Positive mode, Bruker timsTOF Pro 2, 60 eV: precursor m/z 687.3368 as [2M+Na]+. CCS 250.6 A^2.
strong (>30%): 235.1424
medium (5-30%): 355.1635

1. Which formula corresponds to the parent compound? C18H24N2O4
2. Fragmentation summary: 355.1635 C18H24N2NaO4+; 235.1424 C11H20N2NaO2+
3. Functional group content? amide; phenol; benzene ring; morpholine; pyrrolidine
4. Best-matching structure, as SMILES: CC1(C)CN(C(=O)C2CCCN2C(=O)c2ccccc2O)CCO1
